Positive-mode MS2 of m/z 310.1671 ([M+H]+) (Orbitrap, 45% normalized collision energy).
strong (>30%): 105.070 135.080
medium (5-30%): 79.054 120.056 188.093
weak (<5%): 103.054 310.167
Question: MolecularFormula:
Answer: C17H19N5O
Question: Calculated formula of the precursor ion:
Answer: C17H20N5O+
Question: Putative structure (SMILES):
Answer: COc1ccccc1CCNc1cc(-n2cc(C)cn2)ncn1
